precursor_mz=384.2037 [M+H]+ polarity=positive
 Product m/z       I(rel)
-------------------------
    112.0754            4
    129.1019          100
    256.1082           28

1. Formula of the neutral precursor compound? C20H25N5O3
2. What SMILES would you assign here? CCn1nc(C)cc1C(=O)Nc1ccccc1C(=O)N1CCC(C(N)=O)CC1
3. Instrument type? Orbitrap ID-X
4. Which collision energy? NCE 15
